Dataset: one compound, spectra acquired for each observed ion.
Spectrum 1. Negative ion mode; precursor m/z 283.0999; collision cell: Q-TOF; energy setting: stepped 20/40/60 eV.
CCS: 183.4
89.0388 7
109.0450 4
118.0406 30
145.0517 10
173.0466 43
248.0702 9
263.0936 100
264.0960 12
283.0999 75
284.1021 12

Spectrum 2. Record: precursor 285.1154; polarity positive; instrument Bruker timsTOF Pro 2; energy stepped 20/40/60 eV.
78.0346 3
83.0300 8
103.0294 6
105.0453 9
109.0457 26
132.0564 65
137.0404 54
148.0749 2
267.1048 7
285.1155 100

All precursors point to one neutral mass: 284.1072 from 283.0999 as [M-H]-, 284.1081 from 285.1154 as [M+H]+.
{"formula": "C15H13FN4O", "fragments": "from the [M-H]- precursor, 263.0936 C15H11N4O-; 248.0702 C14H8N4O-; 173.0466 C8H5N4O-; 145.0517 C7H5N4-; 118.0406 C6H4N3-", "smiles": "Cc1cccc(C(=O)NCc2nc3cccnc3[nH]2)c1F"}
